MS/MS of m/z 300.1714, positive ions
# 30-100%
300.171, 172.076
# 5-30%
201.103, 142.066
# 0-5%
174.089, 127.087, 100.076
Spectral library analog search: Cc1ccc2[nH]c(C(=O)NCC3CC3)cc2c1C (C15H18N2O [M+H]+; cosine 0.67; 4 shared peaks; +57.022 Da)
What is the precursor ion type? [M+H]+
Mass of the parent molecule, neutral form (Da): 299.1634
Formula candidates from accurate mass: C17H21N3O2 (+2.5 ppm), C15H26NO3P (-3.0 ppm), C16H26ClNO2 (-3.6 ppm), C9H25N5O4S (+4.7 ppm), C11H23F2N3O4 (-5.1 ppm); 22 CHNOPSFCl formulas within 10 ppm
Write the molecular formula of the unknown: C17H21N3O2
What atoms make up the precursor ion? C17H22N3O2+
Major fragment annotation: 201.103 C12H13N2O+, 172.076 C11H10NO+, 142.066 C10H8N+
Neutral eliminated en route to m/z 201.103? C5H9NO
Best-matching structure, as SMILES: COc1nc2ccccc2cc1CNCC1CCCNC1=O
Instrument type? Bruker timsTOF Pro 2
Which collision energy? 20 eV
Collision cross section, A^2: 175.8
